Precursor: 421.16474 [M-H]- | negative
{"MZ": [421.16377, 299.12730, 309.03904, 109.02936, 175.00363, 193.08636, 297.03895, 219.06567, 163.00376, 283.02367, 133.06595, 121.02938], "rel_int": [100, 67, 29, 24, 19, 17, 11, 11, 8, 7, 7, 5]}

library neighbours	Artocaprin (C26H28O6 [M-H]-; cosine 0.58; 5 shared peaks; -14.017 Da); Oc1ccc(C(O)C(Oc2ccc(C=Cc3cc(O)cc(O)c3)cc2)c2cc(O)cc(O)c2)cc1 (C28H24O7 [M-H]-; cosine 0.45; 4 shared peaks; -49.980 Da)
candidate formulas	C18H35Cl2F2O2P (+0.1 ppm), C11H29ClFN8O4P (-0.4 ppm), C25H26O6 (-2.2 ppm), C10H28ClFN10O3S (-4.5 ppm); 87 CHNOPSFCl formulas within 5 ppm
formula	C25H26O6
fragments	309.03904 C17H9O6-; 299.12730 C18H19O4-; 297.03895 C16H9O6-; 283.02367 C15H7O6-; 109.02936 C6H5O2-
groups	phenol; benzene ring; prenyl
name	Mulberrin
smiles	CC(C)=CCc1c(-c2ccc(O)cc2O)oc2c(CC=C(C)C)c(O)cc(O)c2c1=O
main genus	Morus
instrument	Orbitrap ID-X
collision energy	stepped or merged NCE 20/45/60
